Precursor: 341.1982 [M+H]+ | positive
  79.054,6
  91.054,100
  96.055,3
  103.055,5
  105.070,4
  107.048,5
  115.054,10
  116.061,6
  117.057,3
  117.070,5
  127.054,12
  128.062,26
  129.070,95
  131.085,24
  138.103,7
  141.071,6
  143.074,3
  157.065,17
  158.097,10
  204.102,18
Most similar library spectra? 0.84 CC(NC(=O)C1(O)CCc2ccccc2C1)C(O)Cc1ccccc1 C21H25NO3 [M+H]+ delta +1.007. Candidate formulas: C16H25FN4O3 (-0.4 ppm), C12H24N10S (+0.9 ppm), C19H24N4O2 (+2.9 ppm), C15H32O6S (-3.0 ppm); 36 CHNOPSFCl formulas within 10 ppm. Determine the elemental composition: C19H24N4O2. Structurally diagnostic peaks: 91.054 = benzyl/tropylium. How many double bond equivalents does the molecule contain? 10. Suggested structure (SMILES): O=C(O)C1CN(Cc2nnc3n2CCCCC3)CC1c1ccccc1. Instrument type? Bruker timsTOF Pro 2. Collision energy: 60 eV. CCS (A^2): 184.7.
